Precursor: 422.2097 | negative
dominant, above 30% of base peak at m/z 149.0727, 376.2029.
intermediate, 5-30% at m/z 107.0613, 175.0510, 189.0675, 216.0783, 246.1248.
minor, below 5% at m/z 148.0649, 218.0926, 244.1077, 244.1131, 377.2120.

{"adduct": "[M+HCOO]-", "formula": "C23H27N3O2", "fragments": "376.2029 C23H26N3O2-, 246.1248 C13H16N3O2-, 189.0675 C10H9N2O2-, 175.0510 C9H7N2O2-, 149.0727 C8H9N2O-", "neutral_losses": "CH2O2 (formic acid from the adduct) to 376.2029", "groups": "amide, tertiary amine, benzene ring", "smiles": "CC(=O)Nc1cccc(NC(=O)CN(C2CC2)C2CCCc3ccccc32)c1", "instrument": "Bruker timsTOF Pro 2", "collision_energy": "40 eV", "ccs": "204.8"}
